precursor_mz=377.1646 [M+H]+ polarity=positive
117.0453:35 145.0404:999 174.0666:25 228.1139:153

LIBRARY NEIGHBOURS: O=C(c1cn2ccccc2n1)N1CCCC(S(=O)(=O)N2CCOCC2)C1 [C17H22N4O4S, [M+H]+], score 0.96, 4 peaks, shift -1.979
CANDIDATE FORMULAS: C18H24N4O3S (+1.1 ppm), C12H25N8O2PS (+3.8 ppm), C12H27Cl2FN6O2 (+4.4 ppm), C19H25N2O4P (+5.7 ppm), C11H25FN4O9 (-8.6 ppm); 98 CHNOPSFCl formulas within 10 ppm
FORMULA: C18H24N4O3S
FRAGMENTS: 228.1139 C13H14N3O+, 145.0404 C8H5N2O+, 117.0453 C7H5N2+
GROUPS: amide; sulfonamide; pyridine; piperidine; imidazole
SMILES: O=C(c1cn2ccccc2n1)N1CCCC(S(=O)(=O)NC2CCCC2)C1
INSTRUMENT: Bruker timsTOF Pro 2
COLLISION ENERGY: 40 eV
CCS: 187.6
